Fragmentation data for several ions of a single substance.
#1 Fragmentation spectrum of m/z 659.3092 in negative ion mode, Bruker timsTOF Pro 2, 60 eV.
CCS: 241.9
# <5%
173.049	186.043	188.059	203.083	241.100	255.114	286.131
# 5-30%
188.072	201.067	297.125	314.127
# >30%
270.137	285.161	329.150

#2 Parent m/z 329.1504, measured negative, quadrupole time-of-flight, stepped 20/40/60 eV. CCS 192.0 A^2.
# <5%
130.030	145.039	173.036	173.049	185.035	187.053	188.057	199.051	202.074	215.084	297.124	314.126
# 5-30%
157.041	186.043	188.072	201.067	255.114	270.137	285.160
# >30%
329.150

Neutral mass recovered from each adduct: 330.1582 from 659.3092 as [2M-H]-, 330.1577 from 329.1504 as [M-H]-.
{"formula": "C18H22N2O4", "fragments": "from the [M-H]- precursor, 285.160 C17H21N2O2-; 270.137 C16H18N2O2-; 201.067 C11H9N2O2-; 186.043 C10H6N2O2-; 157.041 C9H5N2O-", "smiles": "COc1cc2nccc(N3CCCC(CC(=O)O)C3)c2cc1OC"}
